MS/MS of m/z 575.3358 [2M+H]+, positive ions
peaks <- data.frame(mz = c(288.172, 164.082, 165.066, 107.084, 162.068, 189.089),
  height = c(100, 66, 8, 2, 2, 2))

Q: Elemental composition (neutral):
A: C16H21N3O2
Q: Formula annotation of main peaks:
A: 288.172 C16H22N3O2+; 164.082 C8H10N3O+
Q: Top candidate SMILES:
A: Cn1c(=O)[nH]c2ccc(NC(=O)CCC3CCCC3)cc21
Q: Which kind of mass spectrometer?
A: Bruker timsTOF Pro 2
Q: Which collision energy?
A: 60 eV
Q: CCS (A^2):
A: 259.4
